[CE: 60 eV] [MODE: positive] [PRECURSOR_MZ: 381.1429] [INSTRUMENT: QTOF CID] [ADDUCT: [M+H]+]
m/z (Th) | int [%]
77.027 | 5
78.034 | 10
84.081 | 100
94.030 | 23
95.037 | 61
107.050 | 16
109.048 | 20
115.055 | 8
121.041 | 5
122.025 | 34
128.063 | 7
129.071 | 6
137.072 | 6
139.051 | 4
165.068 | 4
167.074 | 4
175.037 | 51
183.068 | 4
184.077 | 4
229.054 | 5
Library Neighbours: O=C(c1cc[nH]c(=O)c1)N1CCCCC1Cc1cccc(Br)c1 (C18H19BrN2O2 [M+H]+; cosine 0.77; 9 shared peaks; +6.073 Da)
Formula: C19H19F3N2O3
Fragments: 175.037 C8H6F3O+; 115.055 C9H7+; 95.037 C5H5NO+; 84.081 C5H10N+; 78.034 C5H4N+
Smiles: c1cc(C(=O)N2CCCC2(C)Cc2ccc(OC(F)(F)F)cc2)cc(=O)[nH]1
